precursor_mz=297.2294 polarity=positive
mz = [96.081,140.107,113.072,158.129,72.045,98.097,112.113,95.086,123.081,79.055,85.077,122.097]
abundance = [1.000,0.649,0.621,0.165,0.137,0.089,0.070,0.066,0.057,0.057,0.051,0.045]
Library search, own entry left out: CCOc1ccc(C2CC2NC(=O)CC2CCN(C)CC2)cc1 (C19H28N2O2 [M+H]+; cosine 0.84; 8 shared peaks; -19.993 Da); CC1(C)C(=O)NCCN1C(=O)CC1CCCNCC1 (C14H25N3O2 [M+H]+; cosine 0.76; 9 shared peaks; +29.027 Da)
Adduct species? [M+H]+
What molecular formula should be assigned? C15H28N4O2
Main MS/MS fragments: 158.129 C7H16N3O+; 140.107 C8H14NO+; 113.072 C5H9N2O+; 96.081 C6H10N+; 72.045 C3H6NO+
Structural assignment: CN(C)C(=O)N1CCN(C(=O)CC2CCCNCC2)CC1
MS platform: Bruker timsTOF Pro 2
CE: 40 eV
